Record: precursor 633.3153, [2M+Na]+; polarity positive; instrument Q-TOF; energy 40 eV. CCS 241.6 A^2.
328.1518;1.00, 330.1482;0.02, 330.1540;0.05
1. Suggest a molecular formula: C17H23NO4
2. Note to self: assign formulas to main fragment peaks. 328.1518 C17H23NNaO4+
